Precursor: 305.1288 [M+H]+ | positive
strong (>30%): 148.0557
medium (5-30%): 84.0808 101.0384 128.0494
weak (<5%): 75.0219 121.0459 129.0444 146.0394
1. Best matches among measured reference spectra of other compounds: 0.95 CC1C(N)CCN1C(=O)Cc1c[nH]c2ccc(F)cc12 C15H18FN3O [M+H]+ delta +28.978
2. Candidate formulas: C12H16N8S (-1.1 ppm), C16H17FN2O3 (-2.6 ppm), C10H23F2N2O2PS (+9.6 ppm); 42 CHNOPSFCl formulas within 10 ppm
3. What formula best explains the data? C16H17FN2O3
4. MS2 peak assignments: 148.0557 C9H7FN+; 146.0394 C9H5FN+; 128.0494 C9H6N+; 101.0384 C8H5+; 84.0808 C5H10N+
5. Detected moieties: carboxylic acid; amide; benzene ring; indole; pyrrolidine; aryl fluoride
6. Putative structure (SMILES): CC1(C(=O)O)CCN(C(=O)Cc2c[nH]c3cc(F)ccc23)C1
7. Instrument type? Bruker timsTOF Pro 2
8. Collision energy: 60 eV
9. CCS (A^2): 171.4
